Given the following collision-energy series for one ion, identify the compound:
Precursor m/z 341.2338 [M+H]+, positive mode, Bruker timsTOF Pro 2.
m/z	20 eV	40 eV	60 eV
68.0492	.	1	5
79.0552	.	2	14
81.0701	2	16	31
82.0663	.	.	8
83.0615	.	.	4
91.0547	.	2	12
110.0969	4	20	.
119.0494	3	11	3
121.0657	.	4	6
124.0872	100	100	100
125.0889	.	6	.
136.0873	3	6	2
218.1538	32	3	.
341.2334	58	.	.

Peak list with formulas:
218.1538 C14H20NO+, 124.0872 C6H10N3+, 119.0494 C8H7O+, 110.0969 C7H12N+, 91.0547 C7H7+, 81.0701 C6H9+, 79.0552 C6H7+
Determine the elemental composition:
C20H28N4O
Structural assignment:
Cc1cccc(OC2CCCCC2NCc2nnc(C3CC3)n2C)c1
